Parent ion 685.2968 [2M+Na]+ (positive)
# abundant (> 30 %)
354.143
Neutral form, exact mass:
331.1532
What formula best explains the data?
C17H21N3O4
Instrument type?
Bruker timsTOF Pro 2
CE:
60 eV
CCS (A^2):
251.0
